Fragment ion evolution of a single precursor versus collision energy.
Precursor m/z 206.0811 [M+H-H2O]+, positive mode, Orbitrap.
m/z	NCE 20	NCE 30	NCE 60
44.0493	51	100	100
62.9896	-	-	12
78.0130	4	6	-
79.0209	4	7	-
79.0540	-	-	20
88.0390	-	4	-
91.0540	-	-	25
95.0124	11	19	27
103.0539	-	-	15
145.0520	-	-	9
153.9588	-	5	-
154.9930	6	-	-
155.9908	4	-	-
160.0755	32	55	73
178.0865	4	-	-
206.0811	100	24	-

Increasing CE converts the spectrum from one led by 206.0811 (C11H12NO3+) to one led by 44.0493 (C2H6N+).
FRAGMENTS: 160.0755 C10H10NO+; 95.0124 C5H3O2+; 79.0540 C6H7+; 44.0493 C2H6N+
FORMULA: C11H13NO4
SMILES: O=C(O)C1CCN(C(=O)c2ccco2)CC1
